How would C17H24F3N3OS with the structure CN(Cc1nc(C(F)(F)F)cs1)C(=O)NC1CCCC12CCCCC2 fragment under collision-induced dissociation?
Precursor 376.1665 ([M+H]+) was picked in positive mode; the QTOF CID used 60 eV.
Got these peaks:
ABUNDANT: 133.987	153.994
LESS ABUNDANT: 81.071	95.086	106.977	165.994
